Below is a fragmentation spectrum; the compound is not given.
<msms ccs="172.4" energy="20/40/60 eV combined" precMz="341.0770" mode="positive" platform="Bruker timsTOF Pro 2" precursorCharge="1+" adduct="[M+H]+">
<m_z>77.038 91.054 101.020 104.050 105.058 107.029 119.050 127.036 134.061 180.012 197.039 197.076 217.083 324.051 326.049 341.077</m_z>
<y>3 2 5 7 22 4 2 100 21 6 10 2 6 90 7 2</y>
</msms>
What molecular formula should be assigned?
C15H14F2N2O3S
Molecule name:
3-{[(2,6-difluorophenyl)methanesulfonamido]methyl}benzamide
Deduced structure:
NC(=O)c1cccc(CNS(=O)(=O)Cc2c(F)cccc2F)c1
